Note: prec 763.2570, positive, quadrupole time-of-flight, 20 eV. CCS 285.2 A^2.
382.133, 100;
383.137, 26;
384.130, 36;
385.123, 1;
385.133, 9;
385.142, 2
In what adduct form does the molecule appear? [2M+H]+. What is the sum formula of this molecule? C21H20ClN3O2. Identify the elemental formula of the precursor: C42H41Cl2N6O4+. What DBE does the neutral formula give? 13.
